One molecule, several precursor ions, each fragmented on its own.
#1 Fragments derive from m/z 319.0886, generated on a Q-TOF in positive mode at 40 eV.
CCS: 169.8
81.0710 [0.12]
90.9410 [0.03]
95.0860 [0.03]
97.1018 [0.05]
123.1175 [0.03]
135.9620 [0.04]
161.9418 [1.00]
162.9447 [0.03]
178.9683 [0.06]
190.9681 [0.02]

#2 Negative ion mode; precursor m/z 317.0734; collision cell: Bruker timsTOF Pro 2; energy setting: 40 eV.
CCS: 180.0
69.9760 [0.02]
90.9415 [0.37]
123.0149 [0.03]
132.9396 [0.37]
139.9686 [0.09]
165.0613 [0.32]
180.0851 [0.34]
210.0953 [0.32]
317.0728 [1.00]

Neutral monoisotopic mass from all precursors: 318.0813 from 319.0886 as [M+H]+; 318.0807 from 317.0734 as [M-H]-.
Determine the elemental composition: C13H19ClN2O3S
Assign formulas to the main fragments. from the [M+H]+ precursor, 178.9683 C4H4ClN2O2S+; 161.9418 C4HClNO2S+; 135.9620 C3H3ClNOS+; 97.1018 C7H13+; 81.0710 C6H9+
Assigned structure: CC(C)(C)C1OCCC1CNC(=O)c1snc(O)c1Cl
What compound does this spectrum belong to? N-{[(2S,3R)-2-tert-butyloxolan-3-yl]methyl}-4-chloro-3-hydroxy-1,2-thiazole-5-carboxamide
